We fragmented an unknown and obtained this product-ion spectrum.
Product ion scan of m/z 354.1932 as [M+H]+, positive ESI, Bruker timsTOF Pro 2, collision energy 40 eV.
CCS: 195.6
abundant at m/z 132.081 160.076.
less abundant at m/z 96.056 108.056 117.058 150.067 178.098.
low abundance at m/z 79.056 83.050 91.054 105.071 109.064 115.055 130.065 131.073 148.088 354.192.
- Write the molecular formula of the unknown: C19H23N5O2
- Connectivity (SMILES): c1(C(=O)NC2CCOCC2Nc2ccncn2)ccc(C2CC2)nc1C
